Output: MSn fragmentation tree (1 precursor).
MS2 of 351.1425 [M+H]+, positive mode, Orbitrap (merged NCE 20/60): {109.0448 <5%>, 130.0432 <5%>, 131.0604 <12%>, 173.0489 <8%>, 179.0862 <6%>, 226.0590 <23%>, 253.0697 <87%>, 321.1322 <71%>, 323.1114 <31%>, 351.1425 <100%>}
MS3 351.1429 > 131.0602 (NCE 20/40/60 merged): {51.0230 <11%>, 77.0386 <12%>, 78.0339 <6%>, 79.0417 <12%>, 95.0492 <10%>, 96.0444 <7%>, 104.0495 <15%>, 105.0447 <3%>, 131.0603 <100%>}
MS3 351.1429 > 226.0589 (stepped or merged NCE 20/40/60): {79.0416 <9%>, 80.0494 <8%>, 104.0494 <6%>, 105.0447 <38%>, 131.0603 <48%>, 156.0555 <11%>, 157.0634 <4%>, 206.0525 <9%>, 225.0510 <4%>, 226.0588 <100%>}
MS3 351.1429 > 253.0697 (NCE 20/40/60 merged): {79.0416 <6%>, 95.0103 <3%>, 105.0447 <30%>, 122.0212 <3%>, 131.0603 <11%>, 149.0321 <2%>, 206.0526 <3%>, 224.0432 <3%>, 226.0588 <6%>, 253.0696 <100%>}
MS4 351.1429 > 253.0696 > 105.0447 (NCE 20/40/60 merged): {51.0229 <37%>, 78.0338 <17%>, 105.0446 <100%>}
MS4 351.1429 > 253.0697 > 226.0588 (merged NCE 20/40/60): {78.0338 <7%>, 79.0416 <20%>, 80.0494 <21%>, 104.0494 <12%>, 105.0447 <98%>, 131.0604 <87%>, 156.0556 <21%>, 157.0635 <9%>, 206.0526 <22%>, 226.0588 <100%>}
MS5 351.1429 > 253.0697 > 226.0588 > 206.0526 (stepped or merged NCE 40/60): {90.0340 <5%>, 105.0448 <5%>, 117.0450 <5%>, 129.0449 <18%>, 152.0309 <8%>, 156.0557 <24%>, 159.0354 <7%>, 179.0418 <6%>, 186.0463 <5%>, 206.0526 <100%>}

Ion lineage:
C17H18F3N4O+ -(C7H11NO)-> C10H7F3N3+
C17H18F3N4O+ -(C6H10O)-> C11H8F3N4+ -(CHN)-> C10H7F3N3+ -(FH)-> C10H6F2N3+
Which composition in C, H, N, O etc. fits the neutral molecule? C17H17F3N4O
Canonical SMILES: FC(F)(F)c1cc(N2CCC3(CCO3)CC2)nc(-c2ccncc2)n1
